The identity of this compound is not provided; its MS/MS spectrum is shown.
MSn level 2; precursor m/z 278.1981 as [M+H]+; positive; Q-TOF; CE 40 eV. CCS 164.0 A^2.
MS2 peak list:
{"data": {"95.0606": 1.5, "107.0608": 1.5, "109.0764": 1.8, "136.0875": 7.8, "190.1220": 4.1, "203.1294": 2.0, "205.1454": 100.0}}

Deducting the [M+H]+ adduct from the precursor gives 278.1981 - 1.0073 = 277.1908 Da.
Within 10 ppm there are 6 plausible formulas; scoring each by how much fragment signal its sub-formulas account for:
C14H23N5O +2.0 ppm, 100%
C11H24FN5O2 -2.1 ppm, 94%
C12H28N3O2P -3.9 ppm, 86%
C13H27NO5 +6.9 ppm, 86%
We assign C14H23N5O, which fits the MS/MS peaks best (+2.0 ppm; RDBE = 6).
Diagnostic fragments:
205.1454 C11H17N4+, loss of C3H7NO
136.0875 C7H10N3+, loss of C7H14N2O
Identification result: 1-[4-(dimethylamino)-6-methylpyrimidin-2-yl]-N,N-dimethylpyrrolidine-2-carboxamide (C14H23N5O) with SMILES Cc1cc(N(C)C)nc(N2CCCC2C(=O)N(C)C)n1.
